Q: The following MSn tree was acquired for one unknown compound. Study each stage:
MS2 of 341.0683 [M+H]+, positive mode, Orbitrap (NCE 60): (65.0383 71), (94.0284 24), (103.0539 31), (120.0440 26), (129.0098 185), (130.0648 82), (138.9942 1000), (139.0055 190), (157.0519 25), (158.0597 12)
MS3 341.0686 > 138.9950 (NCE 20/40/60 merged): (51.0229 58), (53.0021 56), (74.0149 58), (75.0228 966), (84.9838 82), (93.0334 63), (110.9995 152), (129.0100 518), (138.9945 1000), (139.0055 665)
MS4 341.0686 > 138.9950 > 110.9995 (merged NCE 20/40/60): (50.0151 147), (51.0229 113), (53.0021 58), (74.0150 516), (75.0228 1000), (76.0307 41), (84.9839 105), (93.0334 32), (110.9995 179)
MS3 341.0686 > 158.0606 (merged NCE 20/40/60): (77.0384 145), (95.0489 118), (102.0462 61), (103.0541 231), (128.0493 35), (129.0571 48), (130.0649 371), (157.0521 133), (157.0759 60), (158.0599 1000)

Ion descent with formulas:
C18H14ClN2O3+ -(C11H10N2O2)-> C7H4ClO+ -(CO)-> C6H4Cl+
C18H14ClN2O3+ -(C8H6ClNO2)-> C10H8NO+
formula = C18H13ClN2O3
smiles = c1cc(Cl)cc(C(=O)N2N=C(c3ccco3)CC2c2ccco2)c1
